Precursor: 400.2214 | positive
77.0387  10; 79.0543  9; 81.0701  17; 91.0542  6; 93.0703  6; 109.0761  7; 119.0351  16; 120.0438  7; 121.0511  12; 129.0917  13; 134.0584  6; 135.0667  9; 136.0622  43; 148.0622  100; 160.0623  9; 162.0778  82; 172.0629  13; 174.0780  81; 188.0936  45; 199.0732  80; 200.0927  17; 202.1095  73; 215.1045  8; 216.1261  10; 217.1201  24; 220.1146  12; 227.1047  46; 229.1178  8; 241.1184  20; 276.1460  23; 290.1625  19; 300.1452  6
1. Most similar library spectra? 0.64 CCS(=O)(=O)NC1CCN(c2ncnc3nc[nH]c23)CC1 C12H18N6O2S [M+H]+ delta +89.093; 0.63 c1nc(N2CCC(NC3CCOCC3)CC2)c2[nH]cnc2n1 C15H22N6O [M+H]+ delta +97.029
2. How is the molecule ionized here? [M+H]+
3. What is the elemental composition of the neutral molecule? C18H25N9O2
4. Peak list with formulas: 290.1625 C14H20N5O2+, 276.1460 C13H18N5O2+, 202.1095 C10H12N5+, 188.0936 C9H10N5+, 174.0780 C8H8N5+, 162.0778 C7H8N5+, 148.0622 C6H6N5+, 136.0622 C5H6N5+
5. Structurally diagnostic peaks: 136.0622 = protonated adenine
6. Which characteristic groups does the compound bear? alcohol, piperidine, imidazole, pyrimidine
7. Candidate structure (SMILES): OCC1(Cn2cnc3c(N4CCCC(c5nnn[nH]5)C4)ncnc32)CCOCC1
8. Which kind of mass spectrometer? Bruker timsTOF Pro 2
9. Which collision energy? 60 eV
10. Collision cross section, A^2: 197.2
